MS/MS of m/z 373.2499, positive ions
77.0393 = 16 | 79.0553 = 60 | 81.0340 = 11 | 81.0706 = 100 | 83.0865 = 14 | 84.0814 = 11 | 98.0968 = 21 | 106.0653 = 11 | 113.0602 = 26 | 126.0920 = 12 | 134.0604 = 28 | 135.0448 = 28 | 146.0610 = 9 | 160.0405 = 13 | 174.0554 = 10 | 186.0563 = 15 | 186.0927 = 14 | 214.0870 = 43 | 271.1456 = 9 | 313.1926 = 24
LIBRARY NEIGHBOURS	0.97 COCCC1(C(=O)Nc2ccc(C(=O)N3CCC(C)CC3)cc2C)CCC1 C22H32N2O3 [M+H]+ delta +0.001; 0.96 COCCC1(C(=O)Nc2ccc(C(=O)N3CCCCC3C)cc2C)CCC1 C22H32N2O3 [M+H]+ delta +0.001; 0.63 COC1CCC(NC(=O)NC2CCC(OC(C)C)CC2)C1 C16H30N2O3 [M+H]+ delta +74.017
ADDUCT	[M+H]+
CANDIDATE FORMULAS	C22H32N2O3 (+3.6 ppm), C11H32N8O6 (-5.0 ppm), C19H36ClF3O (+5.2 ppm), C19H36N2O3S (-5.5 ppm), C16H33N6O2P (+6.3 ppm); 28 CHNOPSFCl formulas within 10 ppm
FORMULA	C22H32N2O3
FRAGMENTS	214.0870 C13H12NO2+, 134.0604 C8H8NO+, 113.0602 C6H9O2+, 81.0706 C6H9+, 79.0553 C6H7+
DIAGNOSTIC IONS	77.0393 = phenyl
GROUPS	amide, methoxy, benzene ring, piperidine
SMILES	COCCC1(C(=O)Nc2ccc(C(=O)N3CCCC(C)C3)cc2C)CCC1
INSTRUMENT	Bruker timsTOF Pro 2
COLLISION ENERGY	60 eV
CCS	199.9
